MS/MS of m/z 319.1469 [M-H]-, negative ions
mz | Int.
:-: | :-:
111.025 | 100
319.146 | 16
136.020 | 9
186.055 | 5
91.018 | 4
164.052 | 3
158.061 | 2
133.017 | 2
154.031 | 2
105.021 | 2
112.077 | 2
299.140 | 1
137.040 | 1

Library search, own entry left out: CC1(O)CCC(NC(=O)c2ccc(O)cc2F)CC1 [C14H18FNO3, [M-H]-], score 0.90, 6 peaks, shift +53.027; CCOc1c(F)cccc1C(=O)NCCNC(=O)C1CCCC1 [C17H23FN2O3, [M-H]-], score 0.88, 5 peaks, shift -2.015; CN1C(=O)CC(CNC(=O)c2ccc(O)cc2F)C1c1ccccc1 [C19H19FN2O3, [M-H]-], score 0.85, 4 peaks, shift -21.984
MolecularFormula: C17H21FN2O3
Write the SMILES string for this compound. O=C(NC1CCN(C(=O)C2CCCC2)C1)c1ccc(O)cc1F
Which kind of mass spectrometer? Bruker timsTOF Pro 2
Which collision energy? 40 eV
Collision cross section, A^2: 186.9
